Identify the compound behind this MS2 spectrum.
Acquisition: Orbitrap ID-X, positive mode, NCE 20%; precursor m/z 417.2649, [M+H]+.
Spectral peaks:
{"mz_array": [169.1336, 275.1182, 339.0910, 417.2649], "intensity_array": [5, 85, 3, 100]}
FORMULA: C26H32N4O
SMILES: Cc1ccccc1Cn1cc(-c2ccncc2)cc1C(=O)N1CCN(CC(C)C)CC1
NAME: 1-{1-[(2-METHYLPHENYL)METHYL]-4-(PYRIDIN-4-YL)-1H-PYRROLE-2-CARBONYL}-4-(2-METHYLPROPYL)PIPERAZINE
